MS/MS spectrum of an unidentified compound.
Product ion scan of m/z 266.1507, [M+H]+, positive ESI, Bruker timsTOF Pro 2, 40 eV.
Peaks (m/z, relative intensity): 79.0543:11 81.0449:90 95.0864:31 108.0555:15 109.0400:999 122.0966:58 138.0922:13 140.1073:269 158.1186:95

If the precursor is [M+H]+, then M = 266.1507 - 1.0073 = 265.1434 Da.
Within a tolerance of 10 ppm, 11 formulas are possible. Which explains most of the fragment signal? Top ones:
C10H20FN3O4 -1.4 ppm, 25%
C13H19N3O3 +2.9 ppm, 100%
C11H24NO4P -3.3 ppm, 25%
C7H20N7O2P +6.8 ppm, 30%
C10H23N3O3S -9.8 ppm, 25%
Second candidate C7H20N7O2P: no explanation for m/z 158.1186. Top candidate C13H19N3O3: C8H16NO2+.
We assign C13H19N3O3, which fits the MS/MS peaks best (+2.9 ppm; RDBE = 6).
Working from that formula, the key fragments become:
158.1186 C8H16NO2+, loss of C5H4N2O
140.1073 C8H14NO+, loss of C5H6N2O2
122.0966 C8H12N+, loss of C5H8N2O3
109.0400 C5H5N2O+, loss of C8H15NO2
81.0449 C4H5N2+, loss of C9H15NO3
Give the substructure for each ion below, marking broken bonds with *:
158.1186 *N1CCCCC1CCC(=O)O
109.0400 *C(=O)c1c[nH]c(C)n1
81.0449 *c1c[nH]c(C)n1
Conclusion: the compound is Cc1nc(C(=O)N2CCCCC2CCC(=O)O)c[nH]1, formula C13H19N3O3.
